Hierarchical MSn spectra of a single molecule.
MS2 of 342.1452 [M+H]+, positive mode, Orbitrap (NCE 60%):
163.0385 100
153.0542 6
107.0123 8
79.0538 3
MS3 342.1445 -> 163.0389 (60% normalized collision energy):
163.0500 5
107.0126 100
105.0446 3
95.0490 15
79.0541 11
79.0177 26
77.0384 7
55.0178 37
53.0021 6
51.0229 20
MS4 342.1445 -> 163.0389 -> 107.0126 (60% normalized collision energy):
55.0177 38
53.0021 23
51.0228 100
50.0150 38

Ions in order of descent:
C18H20N3O4+ -(C9H13N3O)-> C9H7O3+ -(C3H4O)-> C6H3O2+
- Predicted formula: C18H19N3O4
- Structure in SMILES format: Cc1ccc(C(=O)NCCNC(=O)c2ccc3c(c2)OCCO3)cn1
